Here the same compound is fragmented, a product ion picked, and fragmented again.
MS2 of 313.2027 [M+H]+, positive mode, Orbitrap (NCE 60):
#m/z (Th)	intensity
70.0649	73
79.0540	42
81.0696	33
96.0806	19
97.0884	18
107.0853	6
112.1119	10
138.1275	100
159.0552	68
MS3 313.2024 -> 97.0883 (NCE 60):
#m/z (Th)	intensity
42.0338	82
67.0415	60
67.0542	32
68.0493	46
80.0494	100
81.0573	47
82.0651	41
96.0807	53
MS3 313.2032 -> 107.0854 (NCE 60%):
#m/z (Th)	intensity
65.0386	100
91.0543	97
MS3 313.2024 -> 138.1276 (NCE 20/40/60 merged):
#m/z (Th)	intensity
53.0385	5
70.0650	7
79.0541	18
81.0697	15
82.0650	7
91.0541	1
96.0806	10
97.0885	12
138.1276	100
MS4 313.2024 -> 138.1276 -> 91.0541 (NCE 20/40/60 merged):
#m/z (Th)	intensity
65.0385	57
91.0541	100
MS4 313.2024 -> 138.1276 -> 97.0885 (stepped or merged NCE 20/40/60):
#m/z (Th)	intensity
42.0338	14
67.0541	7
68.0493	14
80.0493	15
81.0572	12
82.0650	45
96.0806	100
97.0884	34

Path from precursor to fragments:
C18H25N4O+ -(C12H14N3O)-> C6H11N+
C18H25N4O+ -(C10H14N4O)-> C8H11+
C18H25N4O+ -(C9H9N3O)-> C9H16N+ -(C2H9N)-> C7H7+
C18H25N4O+ -(C9H9N3O)-> C9H16N+ -(C3H5)-> C6H11N+
formula	C18H24N4O
class	Indazoles
smiles	CN1C2CCCC1CC(NC(=O)c1nn(C)c3ccccc13)C2
name	granisetron
